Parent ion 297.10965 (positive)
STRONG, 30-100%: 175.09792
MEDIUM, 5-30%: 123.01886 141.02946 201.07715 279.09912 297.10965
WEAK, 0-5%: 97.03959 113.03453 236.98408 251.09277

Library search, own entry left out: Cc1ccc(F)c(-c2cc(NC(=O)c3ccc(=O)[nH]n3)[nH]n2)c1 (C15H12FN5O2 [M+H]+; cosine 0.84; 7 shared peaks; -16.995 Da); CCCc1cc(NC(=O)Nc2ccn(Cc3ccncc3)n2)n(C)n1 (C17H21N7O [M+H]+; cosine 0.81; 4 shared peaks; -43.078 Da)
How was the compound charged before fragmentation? [M+H]+
Neutral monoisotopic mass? 296.1022
Molecular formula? C14H12N6O2
What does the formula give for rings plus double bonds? 12
Identify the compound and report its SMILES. Cc1nc(-c2cccc(NC(=O)c3ccc(=O)[nH]n3)c2)n[nH]1
Structure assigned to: N-[3-(5-methyl-1H-1,2,4-triazol-3-yl)phenyl]-6-oxo-1,6-dihydropyridazine-3-carboxamide
MS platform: Orbitrap ID-X
Which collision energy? 30% (normalized)
